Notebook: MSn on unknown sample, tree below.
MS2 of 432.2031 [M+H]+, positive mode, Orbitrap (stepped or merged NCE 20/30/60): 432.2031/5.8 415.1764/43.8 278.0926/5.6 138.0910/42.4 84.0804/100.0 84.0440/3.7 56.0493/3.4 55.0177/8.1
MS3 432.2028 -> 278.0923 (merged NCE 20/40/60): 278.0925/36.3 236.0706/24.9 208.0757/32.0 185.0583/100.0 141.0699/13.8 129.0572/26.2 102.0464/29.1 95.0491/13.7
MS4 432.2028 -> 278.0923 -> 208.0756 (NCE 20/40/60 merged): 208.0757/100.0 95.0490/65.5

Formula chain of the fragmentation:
C24H26N5O3+ -(C8H14N2O)-> C16H12N3O2+
formula: C24H25N5O3
smiles: C=CC(=O)N1CCCC(n2nc(-c3ccc(Oc4ccccc4)cc3)c(C(N)=O)c2N)C1
name: Btk inhibitor 2
